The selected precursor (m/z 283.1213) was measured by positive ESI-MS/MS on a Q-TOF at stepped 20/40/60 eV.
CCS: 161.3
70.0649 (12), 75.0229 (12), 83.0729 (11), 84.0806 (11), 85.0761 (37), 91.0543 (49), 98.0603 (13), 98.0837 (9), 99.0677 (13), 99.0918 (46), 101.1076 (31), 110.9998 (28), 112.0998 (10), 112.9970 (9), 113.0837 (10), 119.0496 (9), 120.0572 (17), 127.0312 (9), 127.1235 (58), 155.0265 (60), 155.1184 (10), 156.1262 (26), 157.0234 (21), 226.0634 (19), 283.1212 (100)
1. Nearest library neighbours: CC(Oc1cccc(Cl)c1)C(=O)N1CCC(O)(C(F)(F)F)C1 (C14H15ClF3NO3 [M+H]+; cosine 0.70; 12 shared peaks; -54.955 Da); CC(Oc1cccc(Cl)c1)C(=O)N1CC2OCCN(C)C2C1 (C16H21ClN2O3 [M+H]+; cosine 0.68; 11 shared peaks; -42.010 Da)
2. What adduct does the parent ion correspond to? [M+H]+
3. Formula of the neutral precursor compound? C14H19ClN2O2
4. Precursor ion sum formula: C14H20ClN2O2+
5. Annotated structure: CC1CN(C(=O)C(C)Oc2ccccc2Cl)CCN1
